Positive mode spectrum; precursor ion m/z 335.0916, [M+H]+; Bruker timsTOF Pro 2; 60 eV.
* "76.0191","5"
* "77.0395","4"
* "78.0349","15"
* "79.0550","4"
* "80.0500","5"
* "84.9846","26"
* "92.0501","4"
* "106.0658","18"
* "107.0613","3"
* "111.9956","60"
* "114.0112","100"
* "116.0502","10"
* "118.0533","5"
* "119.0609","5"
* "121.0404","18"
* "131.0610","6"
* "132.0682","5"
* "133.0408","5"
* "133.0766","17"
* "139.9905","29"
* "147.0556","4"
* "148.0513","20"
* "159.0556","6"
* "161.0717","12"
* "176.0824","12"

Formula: C15H15ClN4O3
Fragments: 139.9905 C6H3ClNO+, 114.0112 C5H5ClN+, 111.9956 C5H3ClN+
Name: 5-[1-(3-chloropyridine-4-carbonyl)piperidin-2-yl]-1H-pyrazole-4-carboxylic acid
Smiles: c1cncc(Cl)c1C(=O)N1CCCCC1c1[nH]ncc1C(=O)O
